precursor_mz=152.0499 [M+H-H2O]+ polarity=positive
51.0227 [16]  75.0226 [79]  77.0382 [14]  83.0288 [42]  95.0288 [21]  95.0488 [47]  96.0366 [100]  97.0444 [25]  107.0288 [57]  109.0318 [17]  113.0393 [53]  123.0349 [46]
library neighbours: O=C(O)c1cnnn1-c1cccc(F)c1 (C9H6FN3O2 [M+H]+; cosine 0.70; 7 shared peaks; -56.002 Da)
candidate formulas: C3H9ClFN5 (+0.8 ppm), C11H7NO (+2.5 ppm), C8H8FNO2 (-4.3 ppm)
formula: C8H8FNO2
diagnostic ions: 77.0382 = phenyl
groups: carboxylic acid; aniline nitrogen; benzene ring; aryl fluoride
smiles: CNc1ccc(F)cc1C(=O)O
instrument: Orbitrap ID-X
collision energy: NCE 60
